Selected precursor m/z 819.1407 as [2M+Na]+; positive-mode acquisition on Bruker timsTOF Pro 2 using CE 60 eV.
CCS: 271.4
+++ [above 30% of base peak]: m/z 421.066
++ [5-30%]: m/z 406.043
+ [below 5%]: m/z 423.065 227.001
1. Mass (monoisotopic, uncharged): 398.0759
2. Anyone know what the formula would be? C20H18N2O3S2
